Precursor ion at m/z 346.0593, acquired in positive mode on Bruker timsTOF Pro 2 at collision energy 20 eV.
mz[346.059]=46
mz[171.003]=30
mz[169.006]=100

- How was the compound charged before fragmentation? [M+H]+
- Possible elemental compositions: C16H12ClN3O4 (+1.1 ppm), C10H13ClN7O3P (+4.1 ppm), C16H15Cl2F2NO (+6.2 ppm), C15H7N9S (-7.2 ppm); 102 CHNOPSFCl formulas within 10 ppm
- What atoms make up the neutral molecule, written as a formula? C16H12ClN3O4
- What's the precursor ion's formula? C16H13ClN3O4+
- Fragment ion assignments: 169.006 C8H6ClO2+
- Ring/double-bond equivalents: 12
- What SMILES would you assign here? COc1cc(Cl)ccc1C(=O)Nc1cccc(-c2noc(=O)[nH]2)c1
